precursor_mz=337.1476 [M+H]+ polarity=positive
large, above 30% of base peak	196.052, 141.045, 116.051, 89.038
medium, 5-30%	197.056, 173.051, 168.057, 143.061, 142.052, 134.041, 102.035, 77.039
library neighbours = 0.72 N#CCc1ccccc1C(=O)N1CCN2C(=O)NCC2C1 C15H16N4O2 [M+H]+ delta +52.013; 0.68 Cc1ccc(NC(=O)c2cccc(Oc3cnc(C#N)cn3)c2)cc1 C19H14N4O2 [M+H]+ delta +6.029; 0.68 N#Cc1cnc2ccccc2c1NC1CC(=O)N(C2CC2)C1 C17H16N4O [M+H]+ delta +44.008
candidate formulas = C9H18F2N10S (-0.4 ppm), C16H18F2N4O2 (+1.6 ppm), C13H22ClF5N2 (+3.4 ppm), C10H21ClN8O3 (-6.5 ppm), C16H23F3O2S (+9.6 ppm); 56 CHNOPSFCl formulas within 10 ppm
formula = C16H18F2N4O2
rdbe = 9
smiles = O=C(Nc1cnn(-c2ccccc2)c1C(F)F)N1CC(OCC)C1
instrument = Bruker timsTOF Pro 2
collision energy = 60 eV
ccs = 181.2
